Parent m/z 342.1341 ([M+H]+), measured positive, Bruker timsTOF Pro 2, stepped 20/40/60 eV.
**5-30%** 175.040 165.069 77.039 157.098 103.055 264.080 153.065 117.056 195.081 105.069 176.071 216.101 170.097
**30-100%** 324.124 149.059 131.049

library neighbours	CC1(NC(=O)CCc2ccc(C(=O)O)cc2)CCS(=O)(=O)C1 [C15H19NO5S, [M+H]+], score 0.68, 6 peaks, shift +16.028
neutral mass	341.1263
candidate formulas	C14H22F3NO3S (-1.2 ppm), C13H25Cl2N3O3 (-1.4 ppm), C19H19NO5 (+1.5 ppm), C16H20FNO6 (-1.9 ppm); 61 CHNOPSFCl formulas within 10 ppm
formula	C19H19NO5
fragments	324.124 C19H18NO4+; 175.040 C10H7O3+; 149.059 C9H9O2+; 131.049 C9H7O+; 77.039 C6H5+
smiles	CC1Oc2ccccc2OC1C(=O)NCCc1cccc(C(=O)O)c1
